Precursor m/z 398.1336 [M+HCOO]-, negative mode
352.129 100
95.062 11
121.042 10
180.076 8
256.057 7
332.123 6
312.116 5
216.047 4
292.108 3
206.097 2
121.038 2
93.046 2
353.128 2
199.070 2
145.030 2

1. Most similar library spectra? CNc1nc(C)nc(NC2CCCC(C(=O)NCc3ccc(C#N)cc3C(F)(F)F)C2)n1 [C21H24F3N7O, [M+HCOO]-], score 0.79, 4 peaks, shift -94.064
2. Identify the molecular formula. C17H18F3N3O2
3. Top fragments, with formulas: 352.129 C17H17F3N3O2-; 312.116 C17H15FN3O2-; 216.047 C12H7FNO2-; 95.062 C5H7N2-
4. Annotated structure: Cn1nccc1CC(=O)N1CC(O)CC1c1ccccc1C(F)(F)F
5. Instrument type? Bruker timsTOF Pro 2
6. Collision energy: 20/40/60 eV combined
7. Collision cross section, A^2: 185.2
